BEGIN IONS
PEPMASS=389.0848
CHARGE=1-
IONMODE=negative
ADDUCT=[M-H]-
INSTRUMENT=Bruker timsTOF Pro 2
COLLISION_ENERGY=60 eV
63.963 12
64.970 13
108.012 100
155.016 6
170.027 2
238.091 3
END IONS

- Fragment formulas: 155.016 C7H7O2S-; 108.012 C2H6NO2S-; 64.970 HO2S-; 63.963 O2S-
- What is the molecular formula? C15H22N2O6S2
- Candidate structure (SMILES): Cc1c(C(=O)O)cccc1S(=O)(=O)N1CCCC(S(=O)(=O)N(C)C)C1
